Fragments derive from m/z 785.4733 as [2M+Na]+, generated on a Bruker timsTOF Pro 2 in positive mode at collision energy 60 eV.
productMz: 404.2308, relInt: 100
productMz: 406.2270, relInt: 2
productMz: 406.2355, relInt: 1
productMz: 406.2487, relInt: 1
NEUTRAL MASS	381.2416
FORMULA	C23H31N3O2
FRAGMENTS	404.2308 C23H31N3NaO2+
